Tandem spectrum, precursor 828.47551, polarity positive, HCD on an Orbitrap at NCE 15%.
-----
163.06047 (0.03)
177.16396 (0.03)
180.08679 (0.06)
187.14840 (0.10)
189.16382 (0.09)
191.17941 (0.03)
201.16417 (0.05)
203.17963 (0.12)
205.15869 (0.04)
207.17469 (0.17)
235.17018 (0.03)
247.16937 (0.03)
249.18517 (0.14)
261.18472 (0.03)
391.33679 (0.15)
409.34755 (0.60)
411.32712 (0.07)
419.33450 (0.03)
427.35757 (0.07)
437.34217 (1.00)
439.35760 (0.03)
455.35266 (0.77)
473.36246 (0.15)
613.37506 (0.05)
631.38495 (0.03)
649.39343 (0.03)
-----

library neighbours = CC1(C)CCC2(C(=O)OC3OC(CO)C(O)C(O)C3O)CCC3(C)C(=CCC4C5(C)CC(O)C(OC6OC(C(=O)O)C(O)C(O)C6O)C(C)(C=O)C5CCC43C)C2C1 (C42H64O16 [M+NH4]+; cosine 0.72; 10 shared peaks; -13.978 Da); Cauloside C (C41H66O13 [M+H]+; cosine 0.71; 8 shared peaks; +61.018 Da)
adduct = [M+NH4]+
formula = C42H66O15
np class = Terpenoids / Triterpenoids / Oleanane triterpenoids
smiles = CC1(C)CCC2(C(=O)OC3OC(CO)C(O)C(O)C3O)CCC3(C)C(=CCC4C5(C)CC(O)C(OC6OC(C(=O)O)C(O)C(O)C6O)C(C)(C)C5CCC43C)C2C1
reported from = Galium rivale
